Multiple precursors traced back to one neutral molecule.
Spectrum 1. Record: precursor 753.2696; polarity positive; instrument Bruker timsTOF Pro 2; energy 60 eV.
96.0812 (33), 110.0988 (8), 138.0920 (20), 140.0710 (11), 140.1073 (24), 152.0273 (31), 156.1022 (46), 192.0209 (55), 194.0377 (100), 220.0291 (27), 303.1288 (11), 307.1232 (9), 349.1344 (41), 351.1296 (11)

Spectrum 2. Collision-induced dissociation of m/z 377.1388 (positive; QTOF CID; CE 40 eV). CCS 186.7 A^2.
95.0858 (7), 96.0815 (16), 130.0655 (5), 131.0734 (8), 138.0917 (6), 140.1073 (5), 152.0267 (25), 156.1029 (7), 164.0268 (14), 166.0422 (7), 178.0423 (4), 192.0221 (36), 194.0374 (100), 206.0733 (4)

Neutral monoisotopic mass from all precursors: 376.1312 from 753.2696 as [2M+H]+, 376.1315 from 377.1388 as [M+H]+.
1. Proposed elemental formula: C18H21ClN4O3
2. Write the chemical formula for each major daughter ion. from the [M+H]+ precursor, 156.1029 C8H14NO2+, 140.1073 C8H14NO+, 138.0917 C8H12NO+, 96.0815 C6H10N+, 95.0858 C7H11+
3. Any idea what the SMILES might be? Cc1c(C(=O)N2CCCC(CCC(=O)O)C2)nnn1-c1ccccc1Cl
